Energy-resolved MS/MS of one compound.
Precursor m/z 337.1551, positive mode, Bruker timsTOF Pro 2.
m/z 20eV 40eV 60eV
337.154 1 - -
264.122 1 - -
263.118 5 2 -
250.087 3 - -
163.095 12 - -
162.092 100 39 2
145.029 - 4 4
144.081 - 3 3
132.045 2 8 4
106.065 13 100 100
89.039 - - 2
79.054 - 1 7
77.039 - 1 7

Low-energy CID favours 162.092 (C10H12NO+), whereas high-energy CID favours 106.065 (C7H8N+).
{"adduct": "[M+H]+", "formula": "C20H20N2O3", "smiles": "c1(C(=O)N(C)Cc2ccccc2NC(=O)CC)cc2ccccc2o1", "name": "N-methyl-N-[(2-propanamidophenyl)methyl]-1-benzofuran-2-carboxamide"}
